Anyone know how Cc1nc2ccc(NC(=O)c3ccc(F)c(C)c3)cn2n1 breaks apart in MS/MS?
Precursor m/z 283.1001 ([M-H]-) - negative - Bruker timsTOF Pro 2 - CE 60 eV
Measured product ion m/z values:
M/Z|Abundance
77.0145|0.27
106.0400|0.06
122.0365|0.11
129.0333|0.06
130.0260|0.39
130.0294|0.06
158.0231|0.14
158.0625|0.02
159.0318|1.00
173.0459|0.10
199.0629|0.09
200.0699|0.10
225.0637|0.10
CCS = 168.4
